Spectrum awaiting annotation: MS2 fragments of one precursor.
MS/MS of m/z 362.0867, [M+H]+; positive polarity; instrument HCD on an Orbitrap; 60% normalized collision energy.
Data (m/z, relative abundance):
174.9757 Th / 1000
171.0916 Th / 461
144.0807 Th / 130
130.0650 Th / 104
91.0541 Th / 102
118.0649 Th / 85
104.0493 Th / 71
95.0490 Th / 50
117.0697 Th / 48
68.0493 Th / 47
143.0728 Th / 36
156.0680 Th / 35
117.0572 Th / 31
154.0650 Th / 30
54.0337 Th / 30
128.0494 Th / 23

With [M+H]+ as the ion type, we get M = 362.0867 - 1.0073 = 361.0794.
Considering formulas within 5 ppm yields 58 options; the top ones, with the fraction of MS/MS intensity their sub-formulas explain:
C18H14ClF2N3O +0.2 ppm, 100%
C12H20N5O2PS2 -0.5 ppm, 100%
C12H12N9O3P -1.8 ppm, 100%
C11H16N5O7P +1.9 ppm, 100%
C13H12ClN9O2 -2.3 ppm, 100%
Fragments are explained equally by C18H14ClF2N3O and C12H12N9O3P; identified formula C18H14ClF2N3O (+0.2 ppm, RDBE 12).
How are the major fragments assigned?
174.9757 C7H2ClF2O+, loss of C11H13N3
171.0916 C11H11N2+, loss of C7H4ClF2NO
156.0680 C10H8N2+, loss of C8H7ClF2NO
154.0650 C11H8N+, loss of C7H7ClF2N2O
Answer: C18H14ClF2N3O, O=C(NCCc1ccn(-c2ccccc2)n1)c1cc(F)c(F)cc1Cl
